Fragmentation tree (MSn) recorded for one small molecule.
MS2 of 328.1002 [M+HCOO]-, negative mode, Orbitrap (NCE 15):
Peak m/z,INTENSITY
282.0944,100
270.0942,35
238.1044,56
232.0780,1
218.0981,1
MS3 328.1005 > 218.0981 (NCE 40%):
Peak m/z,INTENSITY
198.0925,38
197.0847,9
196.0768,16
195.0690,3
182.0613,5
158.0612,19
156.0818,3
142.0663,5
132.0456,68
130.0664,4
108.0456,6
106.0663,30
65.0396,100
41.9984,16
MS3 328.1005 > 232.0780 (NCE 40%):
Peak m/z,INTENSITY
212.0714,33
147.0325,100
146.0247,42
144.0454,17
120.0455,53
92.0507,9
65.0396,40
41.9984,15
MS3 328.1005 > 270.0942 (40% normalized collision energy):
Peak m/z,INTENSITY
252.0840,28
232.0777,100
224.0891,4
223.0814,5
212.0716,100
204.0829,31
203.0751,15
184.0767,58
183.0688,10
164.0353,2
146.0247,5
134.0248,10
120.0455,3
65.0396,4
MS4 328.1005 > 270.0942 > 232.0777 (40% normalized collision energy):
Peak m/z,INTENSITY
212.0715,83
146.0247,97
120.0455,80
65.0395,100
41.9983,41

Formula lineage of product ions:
C15H16F2NO5- -(C2H3FO4)-> C13H13FNO-
C15H16F2NO5- -(C2H5FO3)-> C13H11FNO2-
C15H16F2NO5- -(C2H2O2)-> C13H14F2NO3- -(FH3O)-> C13H11FNO2-
1. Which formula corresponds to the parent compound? C14H15F2NO3
2. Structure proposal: CC(F)(F)C1(C(=O)Nc2cccc(CC(=O)O)c2)CC1
